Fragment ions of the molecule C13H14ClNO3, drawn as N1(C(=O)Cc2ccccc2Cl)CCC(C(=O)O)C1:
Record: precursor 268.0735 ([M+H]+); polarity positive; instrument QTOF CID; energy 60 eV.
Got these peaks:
strong (>30%): 125.016
medium (5-30%): 89.039 99.000
Ion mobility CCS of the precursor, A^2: 155.4
